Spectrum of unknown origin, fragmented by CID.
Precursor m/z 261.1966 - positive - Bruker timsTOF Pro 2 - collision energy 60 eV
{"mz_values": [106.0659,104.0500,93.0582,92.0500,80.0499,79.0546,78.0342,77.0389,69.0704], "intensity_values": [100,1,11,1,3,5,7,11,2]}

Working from [M+H]+: M = 261.1966 - 1.0073 = 260.1893 Da.
Mass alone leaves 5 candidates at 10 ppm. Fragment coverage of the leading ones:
C16H24N2O +1.8 ppm, 100%
C13H25FN2O2 -2.6 ppm, 80%
C9H21FN8 +7.7 ppm, 15%
Given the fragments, C16H24N2O is the most plausible formula (+1.8 ppm; RDBE 6).
Interpreting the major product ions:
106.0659 C7H8N+, loss of C9H17NO
93.0582 C6H7N+, loss of C10H18NO
79.0546 C6H7+, loss of C10H18N2O
78.0342 C5H4N+, loss of C11H21NO
77.0389 C6H5+, loss of C10H20N2O
The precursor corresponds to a C16H24N2O species with structure CC1(NC(=O)CCc2ccncc2)CCCCCC1.
